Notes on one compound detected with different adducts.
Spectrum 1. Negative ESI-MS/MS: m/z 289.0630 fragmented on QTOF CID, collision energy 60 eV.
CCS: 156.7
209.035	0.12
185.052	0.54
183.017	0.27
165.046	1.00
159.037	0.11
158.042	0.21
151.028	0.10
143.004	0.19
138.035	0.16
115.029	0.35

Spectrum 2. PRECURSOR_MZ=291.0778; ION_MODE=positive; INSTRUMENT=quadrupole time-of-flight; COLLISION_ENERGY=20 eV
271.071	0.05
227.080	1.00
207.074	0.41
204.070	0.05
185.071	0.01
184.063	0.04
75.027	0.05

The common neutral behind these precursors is 290.0703 from 289.0630 as [M-H]-; 290.0705 from 291.0778 as [M+H]+.
{"formula": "C12H13F3N2OS", "fragments": "from the [M+H]+ precursor, 271.071 C12H13F2N2OS+; 227.080 C11H10F3N2+; 75.027 C3H7S+", "name": "3-[(2-methanesulfinylpropyl)amino]-4-(trifluoromethyl)benzonitrile", "smiles": "CC(CNc1cc(C#N)ccc1C(F)(F)F)S(C)=O"}
